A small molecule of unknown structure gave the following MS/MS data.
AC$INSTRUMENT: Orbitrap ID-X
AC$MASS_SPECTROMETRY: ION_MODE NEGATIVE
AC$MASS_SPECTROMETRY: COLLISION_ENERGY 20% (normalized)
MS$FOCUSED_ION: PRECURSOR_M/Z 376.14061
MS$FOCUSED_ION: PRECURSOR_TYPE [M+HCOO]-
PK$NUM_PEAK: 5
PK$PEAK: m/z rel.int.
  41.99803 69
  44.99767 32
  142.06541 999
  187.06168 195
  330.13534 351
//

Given [M+HCOO]-, one obtains M = 376.14061 - 44.9982 = 331.1424 Da.
Of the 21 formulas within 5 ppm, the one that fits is C19H17N5O (-2.7 ppm, RDBE 14).
The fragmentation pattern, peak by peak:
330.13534 C19H16N5O-, loss of formic acid from the adduct (CH2O2)
187.06168 C9H7N4O-, loss of C11H11NO2
142.06541 C10H8N-, loss of C10H10N4O3
41.99803 CNO-, loss of C19H18N4O2; cyanate
Fragment-to-structure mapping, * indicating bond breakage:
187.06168 *C(=O)NCCc1nnc2ccccn12
142.06541 *Nc1cccc2ccccc12
With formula C19H17N5O, the structure that explains the spectrum is O=C(NCCc1nnc2ccccn12)Nc1cccc2ccccc12.
